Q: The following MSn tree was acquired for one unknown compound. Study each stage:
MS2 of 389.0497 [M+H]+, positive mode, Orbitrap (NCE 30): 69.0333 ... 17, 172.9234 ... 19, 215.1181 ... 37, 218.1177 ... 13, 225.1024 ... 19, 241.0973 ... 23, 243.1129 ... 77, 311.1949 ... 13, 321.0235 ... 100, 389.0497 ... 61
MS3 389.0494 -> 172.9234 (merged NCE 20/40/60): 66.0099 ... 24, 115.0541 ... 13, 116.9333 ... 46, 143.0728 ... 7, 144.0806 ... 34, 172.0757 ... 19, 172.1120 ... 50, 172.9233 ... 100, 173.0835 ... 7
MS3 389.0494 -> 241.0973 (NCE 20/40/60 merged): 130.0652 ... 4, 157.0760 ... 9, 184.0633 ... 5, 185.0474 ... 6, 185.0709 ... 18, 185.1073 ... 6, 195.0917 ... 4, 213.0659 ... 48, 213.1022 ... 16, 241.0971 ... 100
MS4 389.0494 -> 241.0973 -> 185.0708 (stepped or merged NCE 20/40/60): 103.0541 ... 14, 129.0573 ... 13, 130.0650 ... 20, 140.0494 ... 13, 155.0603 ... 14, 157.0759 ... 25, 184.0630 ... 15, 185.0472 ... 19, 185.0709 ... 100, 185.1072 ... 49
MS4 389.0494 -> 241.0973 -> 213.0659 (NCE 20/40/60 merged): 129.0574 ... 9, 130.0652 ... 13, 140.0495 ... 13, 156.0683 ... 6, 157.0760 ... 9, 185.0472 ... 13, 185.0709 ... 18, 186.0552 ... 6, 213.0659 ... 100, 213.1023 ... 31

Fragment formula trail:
C18H18BrN2O3+ -(C13H16N2O)-> C5H2BrO2+
C18H18BrN2O3+ -(C4H5BrO)-> C14H13N2O2+ -(C3H4O)-> C11H9N2O+
C18H18BrN2O3+ -(C4H5BrO)-> C14H13N2O2+ -(C2H4)-> C12H9N2O2+
formula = C18H17BrN2O3
smiles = O=C(Nc1ccc2c(c1)N(C(=O)C1CC1)CCC2)c1ccc(Br)o1
